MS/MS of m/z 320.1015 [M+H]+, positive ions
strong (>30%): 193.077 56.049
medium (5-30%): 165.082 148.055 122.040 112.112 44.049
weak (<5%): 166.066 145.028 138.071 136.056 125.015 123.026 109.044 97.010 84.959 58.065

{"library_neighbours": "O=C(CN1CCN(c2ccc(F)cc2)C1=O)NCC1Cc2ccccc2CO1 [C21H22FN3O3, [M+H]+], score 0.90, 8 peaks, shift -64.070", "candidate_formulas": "C13H13F4N3O2 (-0.5 ppm), C14H17F3NO2P (-2.1 ppm), C10H17N5O5S (-2.6 ppm), C11H23Cl2NO5 (-3.5 ppm), C9H23FN3O2PS2 (-3.5 ppm); 34 CHNOPSFCl formulas within 5 ppm", "formula": "C13H13F4N3O2", "smiles": "O=C(CN1CCN(c2ccc(F)cc2)C1=O)NCC(F)(F)F", "instrument": "Orbitrap ID-X", "collision_energy": "NCE 60%"}
